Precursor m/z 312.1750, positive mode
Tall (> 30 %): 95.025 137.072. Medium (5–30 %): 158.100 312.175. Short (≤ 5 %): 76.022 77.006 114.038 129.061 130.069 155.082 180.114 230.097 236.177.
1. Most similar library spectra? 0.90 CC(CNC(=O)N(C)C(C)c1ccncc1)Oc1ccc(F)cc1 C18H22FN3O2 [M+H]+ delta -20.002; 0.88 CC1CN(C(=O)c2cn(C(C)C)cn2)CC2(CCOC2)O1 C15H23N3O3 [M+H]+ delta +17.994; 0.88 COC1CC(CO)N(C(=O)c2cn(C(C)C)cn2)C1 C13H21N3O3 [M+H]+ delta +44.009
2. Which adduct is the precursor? [M+H]+
3. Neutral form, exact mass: 311.1667
4. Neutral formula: C15H25N3O2S
5. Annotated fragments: 236.177 C13H22N3O+, 158.100 C8H16NS+, 137.072 C7H9N2O+, 129.061 C6H11NS+, 95.025 C4H3N2O+
6. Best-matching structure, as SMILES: CCC1(CC)CN(C(=O)c2cnn(C(C)C)c2)CCS1=O
7. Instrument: Bruker timsTOF Pro 2
8. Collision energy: stepped 20/40/60 eV
9. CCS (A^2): 172.8
